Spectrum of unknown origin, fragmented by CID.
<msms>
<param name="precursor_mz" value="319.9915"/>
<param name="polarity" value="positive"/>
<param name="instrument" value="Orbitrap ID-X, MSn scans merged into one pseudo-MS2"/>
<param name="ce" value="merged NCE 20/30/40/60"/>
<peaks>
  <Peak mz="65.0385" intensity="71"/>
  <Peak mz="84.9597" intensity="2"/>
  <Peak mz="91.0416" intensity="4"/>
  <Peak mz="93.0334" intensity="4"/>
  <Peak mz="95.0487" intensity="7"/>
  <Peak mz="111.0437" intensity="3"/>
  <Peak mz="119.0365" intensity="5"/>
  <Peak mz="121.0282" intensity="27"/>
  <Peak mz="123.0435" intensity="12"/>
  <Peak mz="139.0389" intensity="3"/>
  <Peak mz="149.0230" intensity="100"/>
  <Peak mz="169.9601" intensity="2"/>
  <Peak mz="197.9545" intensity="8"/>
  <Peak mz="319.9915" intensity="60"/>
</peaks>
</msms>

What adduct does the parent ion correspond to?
[M+H]+
Identify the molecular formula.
C14H10BrNO3
Known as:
N-(3-bromophenyl)-1,3-benzodioxole-5-carboxamide
Structure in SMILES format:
O=C(Nc1cccc(Br)c1)c1ccc2c(c1)OCO2
